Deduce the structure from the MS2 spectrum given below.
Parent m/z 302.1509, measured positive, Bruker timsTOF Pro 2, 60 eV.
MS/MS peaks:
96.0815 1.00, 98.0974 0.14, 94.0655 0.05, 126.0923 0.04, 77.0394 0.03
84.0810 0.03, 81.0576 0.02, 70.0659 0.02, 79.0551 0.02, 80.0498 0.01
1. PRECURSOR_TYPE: [M+H]+
2. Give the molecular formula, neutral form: C16H19N3O3
3. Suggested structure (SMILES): COc1ccccc1-c1noc(C2CN3CCCC3CO2)n1
